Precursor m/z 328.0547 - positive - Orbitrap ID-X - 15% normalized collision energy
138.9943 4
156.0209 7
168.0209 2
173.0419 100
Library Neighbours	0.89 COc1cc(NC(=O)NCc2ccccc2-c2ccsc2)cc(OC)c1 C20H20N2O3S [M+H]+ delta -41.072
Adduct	[M+H]+
Neutral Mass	327.0485
Candidate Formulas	C8H18Cl2F2N3O2P (-2.3 ppm), C19H9N3OS (+2.4 ppm), C18H14ClNOS (-3.2 ppm), C8H9ClF3N7O2 (+4.9 ppm); 44 CHNOPSFCl formulas within 5 ppm
Formula	C18H14ClNOS
Smiles	O=C(NCc1ccccc1-c1ccsc1)c1cccc(Cl)c1
